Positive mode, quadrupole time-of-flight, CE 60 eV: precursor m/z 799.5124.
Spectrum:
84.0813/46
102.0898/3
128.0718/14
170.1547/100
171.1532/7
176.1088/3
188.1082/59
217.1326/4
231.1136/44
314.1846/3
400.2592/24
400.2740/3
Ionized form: [2M+H]+
Exact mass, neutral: 399.2522
Precursor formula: C46H67N6O6+
Exercise: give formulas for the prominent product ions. 188.1082 C12H14NO+; 170.1547 C10H20NO+; 84.0813 C5H10N+
What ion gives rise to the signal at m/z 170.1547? C10H20NO+
Anything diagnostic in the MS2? 84.0813 = tetrahydropyridinium (piperidine type)
Neutral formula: C23H33N3O3
Calculate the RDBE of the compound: 9
Moieties: urea; benzene ring; indole; piperidine
Identify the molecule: 4-(cyclopentyloxy)-N-[2-(4-ethoxy-1H-indol-3-yl)ethyl]piperidine-1-carboxamide
Top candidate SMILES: CCOc1cccc2[nH]cc(CCNC(=O)N3CCC(OC4CCCC4)CC3)c12
